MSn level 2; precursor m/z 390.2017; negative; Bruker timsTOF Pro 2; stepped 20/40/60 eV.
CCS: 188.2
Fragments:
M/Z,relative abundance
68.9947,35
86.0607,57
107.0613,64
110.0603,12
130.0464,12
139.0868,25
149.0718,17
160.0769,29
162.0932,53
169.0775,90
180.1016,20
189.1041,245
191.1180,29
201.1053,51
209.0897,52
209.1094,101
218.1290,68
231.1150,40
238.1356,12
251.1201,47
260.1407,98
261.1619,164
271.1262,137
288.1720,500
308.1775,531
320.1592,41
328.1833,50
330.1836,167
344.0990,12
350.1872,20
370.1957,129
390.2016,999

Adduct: [M-H]-
Formula: C18H28F3N3O3
Smiles: CCCC(=O)N1CCCC(C(=O)N2CC(NC(C)=O)CCC2C(F)(F)F)C1
Name: N-[1-(1-butanoylpiperidine-3-carbonyl)-6-(trifluoromethyl)piperidin-3-yl]acetamide
